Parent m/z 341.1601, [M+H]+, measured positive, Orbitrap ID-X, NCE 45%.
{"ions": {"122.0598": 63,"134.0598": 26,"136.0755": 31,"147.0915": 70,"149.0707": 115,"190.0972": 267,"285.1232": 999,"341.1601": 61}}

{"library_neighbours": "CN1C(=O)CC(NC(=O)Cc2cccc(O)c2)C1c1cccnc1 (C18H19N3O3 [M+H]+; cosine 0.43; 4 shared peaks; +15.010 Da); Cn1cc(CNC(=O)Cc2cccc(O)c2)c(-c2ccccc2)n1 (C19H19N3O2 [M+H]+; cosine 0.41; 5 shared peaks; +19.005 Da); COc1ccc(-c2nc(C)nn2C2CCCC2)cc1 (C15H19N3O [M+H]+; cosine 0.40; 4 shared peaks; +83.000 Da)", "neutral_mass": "340.1535", "formula": "C18H20N4O3", "fragments": "190.0972 C10H12N3O+; 149.0707 C8H9N2O+; 122.0598 C7H8NO+", "smiles": "COc1ccc(NC(=O)Cn2c(C)cc(-c3nnc(C)o3)c2C)cc1"}
